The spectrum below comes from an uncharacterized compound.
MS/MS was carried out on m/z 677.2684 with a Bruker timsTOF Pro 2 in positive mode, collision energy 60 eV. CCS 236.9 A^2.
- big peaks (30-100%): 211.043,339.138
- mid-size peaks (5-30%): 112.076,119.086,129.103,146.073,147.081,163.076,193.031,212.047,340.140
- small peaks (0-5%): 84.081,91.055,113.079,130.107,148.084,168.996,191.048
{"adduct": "[2M+H]+", "neutral_mass": "338.1300", "precursor_ion": "C32H45N4O8S2+", "fragments": "211.043 C10H11O3S+, 147.081 C10H11O+, 112.076 C6H10NO+", "diagnostic_ions": "91.055 = benzyl/tropylium", "formula": "C16H22N2O4S", "rdbe": "7", "groups": "lactam, sulfonamide, benzene ring", "smiles": "CN1CC(NS(=O)(=O)c2cccc3c2OC(C)(C)C3)CCC1=O"}
